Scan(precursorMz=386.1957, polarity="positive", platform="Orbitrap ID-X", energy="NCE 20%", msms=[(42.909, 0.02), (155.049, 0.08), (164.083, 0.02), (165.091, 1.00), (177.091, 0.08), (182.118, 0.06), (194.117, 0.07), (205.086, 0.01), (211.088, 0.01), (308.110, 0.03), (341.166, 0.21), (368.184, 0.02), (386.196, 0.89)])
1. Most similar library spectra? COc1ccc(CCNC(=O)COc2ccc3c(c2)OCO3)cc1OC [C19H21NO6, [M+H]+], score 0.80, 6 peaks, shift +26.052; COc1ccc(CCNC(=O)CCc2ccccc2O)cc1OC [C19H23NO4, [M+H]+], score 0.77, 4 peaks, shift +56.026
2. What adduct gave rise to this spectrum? [M+H]+
3. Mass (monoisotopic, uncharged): 385.1889
4. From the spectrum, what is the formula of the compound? C22H27NO5
5. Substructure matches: amide; methoxy; benzene ring
6. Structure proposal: COc1ccc(CCNC(=O)COc2cccc3c2OC(C)(C)C3)cc1OC
